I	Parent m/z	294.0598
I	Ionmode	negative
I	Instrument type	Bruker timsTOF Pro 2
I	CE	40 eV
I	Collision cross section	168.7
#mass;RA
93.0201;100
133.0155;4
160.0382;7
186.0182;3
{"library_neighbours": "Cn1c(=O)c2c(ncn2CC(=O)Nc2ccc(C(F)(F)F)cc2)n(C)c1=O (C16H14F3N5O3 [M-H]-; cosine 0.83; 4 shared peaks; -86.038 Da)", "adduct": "[M-H]-", "neutral_mass": "295.0681", "formula": "C12H8F3N5O", "smiles": "N#Cc1nncn1CC(=O)Nc1ccc(C(F)(F)F)cc1"}
